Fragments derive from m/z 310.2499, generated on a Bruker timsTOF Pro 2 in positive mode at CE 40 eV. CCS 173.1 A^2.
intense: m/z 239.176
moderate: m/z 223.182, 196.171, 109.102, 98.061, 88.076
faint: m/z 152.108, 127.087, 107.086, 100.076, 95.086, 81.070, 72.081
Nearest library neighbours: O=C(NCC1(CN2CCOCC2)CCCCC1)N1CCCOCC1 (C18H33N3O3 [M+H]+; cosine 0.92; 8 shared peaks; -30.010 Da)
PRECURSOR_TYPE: [M+H]+
Exact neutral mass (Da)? 309.2416
State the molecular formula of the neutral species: C17H31N3O2
SMILES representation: CN(C(=O)NCC1(CN2CCOCC2)CCCCC1)C1CC1
